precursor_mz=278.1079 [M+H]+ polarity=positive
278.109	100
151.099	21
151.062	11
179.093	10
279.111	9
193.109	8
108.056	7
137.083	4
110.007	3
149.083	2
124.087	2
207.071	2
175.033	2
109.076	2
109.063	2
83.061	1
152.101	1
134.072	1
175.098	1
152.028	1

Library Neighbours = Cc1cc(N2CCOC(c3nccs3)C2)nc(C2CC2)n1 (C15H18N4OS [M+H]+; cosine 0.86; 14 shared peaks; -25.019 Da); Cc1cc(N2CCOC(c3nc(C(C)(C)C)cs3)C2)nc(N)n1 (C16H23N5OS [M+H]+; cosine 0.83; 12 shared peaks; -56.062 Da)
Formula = C12H15N5OS
Groups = morpholine, thiazole, pyrimidine
Smiles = Cc1cc(N2CCOC(c3nccs3)C2)nc(N)n1
Name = 4-methyl-6-[2-(1,3-thiazol-2-yl)morpholin-4-yl]pyrimidin-2-amine
Instrument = Bruker timsTOF Pro 2
Collision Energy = stepped 20/40/60 eV
Ccs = 160.7
